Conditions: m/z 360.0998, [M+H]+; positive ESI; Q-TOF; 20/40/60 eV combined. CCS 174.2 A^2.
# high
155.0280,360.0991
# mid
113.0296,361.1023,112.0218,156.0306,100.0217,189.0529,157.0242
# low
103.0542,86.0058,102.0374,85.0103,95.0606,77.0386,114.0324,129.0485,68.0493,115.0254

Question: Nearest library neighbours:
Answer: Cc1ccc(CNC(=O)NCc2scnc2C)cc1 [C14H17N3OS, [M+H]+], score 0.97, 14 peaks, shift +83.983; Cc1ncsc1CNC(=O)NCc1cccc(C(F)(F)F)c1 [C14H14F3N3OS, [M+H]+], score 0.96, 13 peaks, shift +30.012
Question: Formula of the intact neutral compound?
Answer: C15H16F3N3O2S
Question: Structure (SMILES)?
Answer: Cc1ncsc1CNC(=O)NC(C)c1ccc(OC(F)(F)F)cc1
